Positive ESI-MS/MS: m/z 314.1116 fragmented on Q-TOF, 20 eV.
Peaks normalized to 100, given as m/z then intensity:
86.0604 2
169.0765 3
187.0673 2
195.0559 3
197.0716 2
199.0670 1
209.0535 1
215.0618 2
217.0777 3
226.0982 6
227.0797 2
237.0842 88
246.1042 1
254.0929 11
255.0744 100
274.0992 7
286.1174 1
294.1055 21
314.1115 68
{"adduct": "[M+H]+", "neutral_losses": "FH (hydrogen fluoride) to 294.1055", "formula": "C14H14F3N3O2", "rdbe": "8", "smiles": "CNC(=O)C1CN(c2cc(C#N)ccc2C(F)(F)F)CCO1"}
